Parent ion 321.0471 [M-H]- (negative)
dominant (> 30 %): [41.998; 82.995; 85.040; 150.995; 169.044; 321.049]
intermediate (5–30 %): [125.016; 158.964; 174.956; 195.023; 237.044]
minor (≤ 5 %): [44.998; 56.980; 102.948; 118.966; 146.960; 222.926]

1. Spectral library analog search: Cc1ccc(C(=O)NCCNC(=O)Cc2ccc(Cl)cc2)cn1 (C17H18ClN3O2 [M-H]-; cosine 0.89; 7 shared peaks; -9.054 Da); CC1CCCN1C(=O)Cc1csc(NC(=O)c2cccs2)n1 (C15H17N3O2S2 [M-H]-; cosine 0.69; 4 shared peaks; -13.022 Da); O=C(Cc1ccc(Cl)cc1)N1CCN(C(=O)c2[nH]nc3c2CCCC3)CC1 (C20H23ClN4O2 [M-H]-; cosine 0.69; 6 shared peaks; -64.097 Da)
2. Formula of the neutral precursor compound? C15H15ClN2O2S
3. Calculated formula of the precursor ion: C15H14ClN2O2S-
4. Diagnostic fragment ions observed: 41.998 = cyanate
5. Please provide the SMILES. O=C(Cc1ccc(Cl)cc1)NCCNC(=O)c1cccs1
6. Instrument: Orbitrap ID-X
7. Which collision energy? merged NCE 20/30/45/60
